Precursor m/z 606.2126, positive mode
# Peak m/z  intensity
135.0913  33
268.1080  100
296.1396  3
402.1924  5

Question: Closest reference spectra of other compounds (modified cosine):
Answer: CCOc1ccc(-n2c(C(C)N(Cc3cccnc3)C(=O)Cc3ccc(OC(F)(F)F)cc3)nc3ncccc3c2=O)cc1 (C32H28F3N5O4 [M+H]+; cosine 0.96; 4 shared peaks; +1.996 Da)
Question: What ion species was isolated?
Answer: [M+H]+
Question: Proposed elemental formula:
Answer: C32H27F4N5O3
Question: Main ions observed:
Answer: 402.1924 C23H24N5O2+; 268.1080 C15H14N3O2+; 135.0913 C8H11N2+
Question: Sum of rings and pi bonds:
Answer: 20
Question: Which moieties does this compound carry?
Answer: amide; benzene ring; pyridine; pyrimidine; trifluoromethyl; aryl fluoride
Question: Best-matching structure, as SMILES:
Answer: CCOc1ccc(-n2c(C(C)N(Cc3cccnc3)C(=O)Cc3ccc(F)c(C(F)(F)F)c3)nc3ncccc3c2=O)cc1
Question: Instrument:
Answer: Orbitrap ID-X
Question: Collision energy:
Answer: NCE 30
